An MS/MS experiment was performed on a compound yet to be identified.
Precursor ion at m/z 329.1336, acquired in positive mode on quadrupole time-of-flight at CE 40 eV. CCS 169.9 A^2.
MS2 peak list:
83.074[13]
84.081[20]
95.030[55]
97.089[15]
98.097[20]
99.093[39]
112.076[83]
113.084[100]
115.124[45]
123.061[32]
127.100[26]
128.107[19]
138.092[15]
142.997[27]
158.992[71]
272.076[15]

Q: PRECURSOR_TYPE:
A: [M+H]+
Q: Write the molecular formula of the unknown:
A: C15H21FN2O3S
Q: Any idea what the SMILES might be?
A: Fc1ccc(S(=O)(=O)C(C)C(=O)N2CC(C)NC(C)C2)cc1
